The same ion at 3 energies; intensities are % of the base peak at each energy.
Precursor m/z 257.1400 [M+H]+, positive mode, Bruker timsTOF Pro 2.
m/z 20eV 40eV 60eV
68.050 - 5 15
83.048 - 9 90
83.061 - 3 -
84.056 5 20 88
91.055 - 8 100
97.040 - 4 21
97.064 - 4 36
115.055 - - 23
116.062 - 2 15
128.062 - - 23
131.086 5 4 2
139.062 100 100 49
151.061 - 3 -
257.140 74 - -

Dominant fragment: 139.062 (C5H7N4O+) at low energy, 91.055 (C7H7+) at high energy.
Question: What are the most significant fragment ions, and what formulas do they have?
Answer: 139.062 C5H7N4O+; 128.062 C10H8+; 116.062 C9H8+; 115.055 C9H7+; 91.055 C7H7+; 84.056 C3H6N3+; 83.048 C5H7O+; 68.050 C4H6N+
Question: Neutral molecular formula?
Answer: C14H16N4O
Question: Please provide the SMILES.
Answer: Cn1nncc1C(=O)N1CCC1Cc1ccccc1
